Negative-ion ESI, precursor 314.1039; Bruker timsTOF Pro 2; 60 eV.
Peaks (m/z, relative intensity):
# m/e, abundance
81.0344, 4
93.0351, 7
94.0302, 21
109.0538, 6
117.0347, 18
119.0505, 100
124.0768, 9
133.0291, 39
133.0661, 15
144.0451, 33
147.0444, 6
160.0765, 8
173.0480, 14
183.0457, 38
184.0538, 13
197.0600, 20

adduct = [M-H]-
formula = C17H17NO5
smiles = Cc1oc(CN(C)C(=O)C2COc3ccccc32)cc1C(=O)O
